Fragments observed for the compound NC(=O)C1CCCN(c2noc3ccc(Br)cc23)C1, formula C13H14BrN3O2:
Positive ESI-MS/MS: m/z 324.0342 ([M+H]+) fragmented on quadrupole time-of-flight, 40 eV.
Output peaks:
**+++ above 30% of base peak** 224.966 [C8H6BrN2O+] / 279.013 [C12H12BrN2O+] / 83.073 [C5H9N+] / 197.955 [C7H5BrNO+]
**++ 5-30%** 82.066 [C5H8N+] / 238.981 [C9H8BrN2O+] / 250.983 [C10H8BrN2O+] / 213.950 / 200.095 [C12H12N2O+] / 307.008 [C13H12BrN2O2+] / 199.087 [C12H11N2O+] / 196.947 [C7H4BrNO+]
CCS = 162.5
